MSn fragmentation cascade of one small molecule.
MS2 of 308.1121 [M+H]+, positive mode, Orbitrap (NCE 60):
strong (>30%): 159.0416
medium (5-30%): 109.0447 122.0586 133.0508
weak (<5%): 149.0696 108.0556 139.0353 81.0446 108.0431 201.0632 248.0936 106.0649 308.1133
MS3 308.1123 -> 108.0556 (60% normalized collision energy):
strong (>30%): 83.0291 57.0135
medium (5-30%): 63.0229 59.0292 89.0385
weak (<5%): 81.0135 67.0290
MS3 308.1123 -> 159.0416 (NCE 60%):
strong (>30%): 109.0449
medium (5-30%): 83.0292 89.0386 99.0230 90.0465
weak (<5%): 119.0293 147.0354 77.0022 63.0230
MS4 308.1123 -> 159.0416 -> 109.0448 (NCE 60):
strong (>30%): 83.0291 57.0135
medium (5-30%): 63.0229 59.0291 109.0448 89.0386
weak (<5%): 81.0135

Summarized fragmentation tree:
C14H13F3N5+ -(C6H7N5)-> C8H6F3+ -(CF2)-> C7H6F+
- What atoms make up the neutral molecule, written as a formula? C14H12F3N5
- Top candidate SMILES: Cc1cc(NCc2ccc(C(F)(F)F)cc2)n2ncnc2n1
